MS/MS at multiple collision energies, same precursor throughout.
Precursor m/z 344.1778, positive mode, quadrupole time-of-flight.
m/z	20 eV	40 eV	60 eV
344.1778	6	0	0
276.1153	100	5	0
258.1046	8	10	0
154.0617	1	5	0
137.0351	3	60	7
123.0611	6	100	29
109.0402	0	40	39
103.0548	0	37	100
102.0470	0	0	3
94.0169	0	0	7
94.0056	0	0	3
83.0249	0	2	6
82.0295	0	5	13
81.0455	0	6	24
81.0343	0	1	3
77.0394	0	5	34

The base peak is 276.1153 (C14H15FN3O2+) when the collision energy is low and 103.0548 (C8H7+) when it is high.
adduct	[M+H]+
fragments	276.1153 C14H15FN3O2+; 258.1046 C14H13FN3O+; 137.0351 C6H5N2O2+; 123.0611 C8H8F+; 103.0548 C8H7+
formula	C19H22FN3O2
smiles	COc1ccc(C(=O)N(CCc2cccc(F)c2)C2CCCC2)nn1
